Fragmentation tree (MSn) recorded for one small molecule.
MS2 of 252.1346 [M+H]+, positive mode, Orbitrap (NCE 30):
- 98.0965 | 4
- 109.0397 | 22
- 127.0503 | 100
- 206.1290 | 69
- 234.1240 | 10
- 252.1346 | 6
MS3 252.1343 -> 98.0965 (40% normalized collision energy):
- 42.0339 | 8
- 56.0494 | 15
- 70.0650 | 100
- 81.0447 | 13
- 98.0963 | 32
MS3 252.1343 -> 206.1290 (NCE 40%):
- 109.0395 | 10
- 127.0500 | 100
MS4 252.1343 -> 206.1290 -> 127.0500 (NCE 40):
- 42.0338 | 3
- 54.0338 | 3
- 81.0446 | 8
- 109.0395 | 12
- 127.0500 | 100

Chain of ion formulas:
C12H18N3O3+ -(C6H6N2O3)-> C6H12N+
C12H18N3O3+ -(CH2O2)-> C11H16N3O+
Candidate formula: C12H17N3O3
Elucidated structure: Cn1cnc(C(=O)N2CCCC(C)(C(=O)O)C2)c1
